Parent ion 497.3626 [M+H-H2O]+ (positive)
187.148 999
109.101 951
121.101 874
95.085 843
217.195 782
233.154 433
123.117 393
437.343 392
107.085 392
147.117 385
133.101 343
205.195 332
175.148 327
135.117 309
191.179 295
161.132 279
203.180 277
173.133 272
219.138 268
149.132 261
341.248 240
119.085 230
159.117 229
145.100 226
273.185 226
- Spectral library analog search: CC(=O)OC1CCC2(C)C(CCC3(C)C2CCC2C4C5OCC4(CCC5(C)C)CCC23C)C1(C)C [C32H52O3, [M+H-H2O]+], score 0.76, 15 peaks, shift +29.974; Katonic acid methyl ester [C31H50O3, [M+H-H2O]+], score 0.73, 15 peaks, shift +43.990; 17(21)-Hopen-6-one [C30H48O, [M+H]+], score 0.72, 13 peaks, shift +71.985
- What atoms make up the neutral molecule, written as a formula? C32H50O5
- What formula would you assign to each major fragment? 437.343 C30H45O2+; 233.154 C15H21O2+; 217.195 C16H25+; 187.148 C14H19+; 123.117 C9H15+; 121.101 C9H13+; 109.101 C8H13+; 95.085 C7H11+
- Name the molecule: 3-O-acetyl-11-hydroxy-beta-boswellic acid
- Report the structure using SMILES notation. CC(=O)OC1CCC2(C)C(CCC3(C)C2C(O)C=C2C4C(C)C(C)CCC4(C)CCC23C)C1(C)C(=O)O
- Instrument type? Orbitrap ID-X
- Which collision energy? NCE 30%
